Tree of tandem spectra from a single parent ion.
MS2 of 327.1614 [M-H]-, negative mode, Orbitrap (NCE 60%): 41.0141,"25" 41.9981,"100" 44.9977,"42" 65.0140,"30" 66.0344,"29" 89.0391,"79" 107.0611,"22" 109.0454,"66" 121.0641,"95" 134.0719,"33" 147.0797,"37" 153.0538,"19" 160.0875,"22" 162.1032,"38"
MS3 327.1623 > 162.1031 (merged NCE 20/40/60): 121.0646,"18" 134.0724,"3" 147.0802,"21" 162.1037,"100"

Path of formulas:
C18H20FN4O- -(C9H8FNO)-> C9H12N3-
{"formula": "C18H21FN4O", "smiles": "Cc1cccc(C(=O)N2CCCC(c3n[nH]c(C4CC4)n3)C2)c1F"}
